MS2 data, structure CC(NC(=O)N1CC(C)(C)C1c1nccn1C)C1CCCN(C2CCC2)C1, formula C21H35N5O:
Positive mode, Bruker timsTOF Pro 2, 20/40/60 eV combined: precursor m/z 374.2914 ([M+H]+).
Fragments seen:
374.292[15] | 209.165[100] | 166.134[23] | 155.118[11] | 137.108[97]
